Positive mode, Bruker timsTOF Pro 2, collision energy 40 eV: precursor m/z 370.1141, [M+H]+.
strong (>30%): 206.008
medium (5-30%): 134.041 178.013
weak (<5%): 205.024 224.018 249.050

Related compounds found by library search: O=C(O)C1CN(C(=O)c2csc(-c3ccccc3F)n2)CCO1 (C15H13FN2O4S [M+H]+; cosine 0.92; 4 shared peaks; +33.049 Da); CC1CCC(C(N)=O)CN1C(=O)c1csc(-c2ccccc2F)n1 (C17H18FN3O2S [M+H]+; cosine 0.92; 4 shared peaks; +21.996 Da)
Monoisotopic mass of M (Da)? 369.1060
Formulas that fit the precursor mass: C12H15F4N5O4 (+2.2 ppm), C18H16FN5OS (+2.3 ppm), C9H19F4N5O4S (-6.9 ppm), C13H19N7O2S2 (+7.2 ppm), C22H18ClF2N (-7.5 ppm); 109 CHNOPSFCl formulas within 10 ppm
State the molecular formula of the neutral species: C18H16FN5OS
Connectivity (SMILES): c1cncc(N2CCN(C(=O)c3csc(-c4ccc(F)cc4)n3)CC2)n1
